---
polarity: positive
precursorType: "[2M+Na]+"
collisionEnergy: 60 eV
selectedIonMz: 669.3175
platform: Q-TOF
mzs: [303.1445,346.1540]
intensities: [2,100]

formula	C19H21N3O2
